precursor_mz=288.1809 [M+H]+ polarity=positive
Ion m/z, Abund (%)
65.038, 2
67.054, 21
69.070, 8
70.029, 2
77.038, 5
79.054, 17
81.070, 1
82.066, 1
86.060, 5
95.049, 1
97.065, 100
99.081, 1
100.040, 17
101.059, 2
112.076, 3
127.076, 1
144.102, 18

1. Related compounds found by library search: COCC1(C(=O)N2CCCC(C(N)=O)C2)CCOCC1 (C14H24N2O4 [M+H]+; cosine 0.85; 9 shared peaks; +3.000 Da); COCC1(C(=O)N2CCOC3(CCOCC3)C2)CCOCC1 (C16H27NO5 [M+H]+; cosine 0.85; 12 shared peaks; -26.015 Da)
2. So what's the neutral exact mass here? 287.1733
3. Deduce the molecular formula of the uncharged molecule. C14H25NO5
4. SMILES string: COCC1(C(=O)N2CC(OC)C(OC)C2)CCOCC1
5. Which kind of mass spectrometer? Bruker timsTOF Pro 2
6. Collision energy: 40 eV
7. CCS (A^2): 164.4
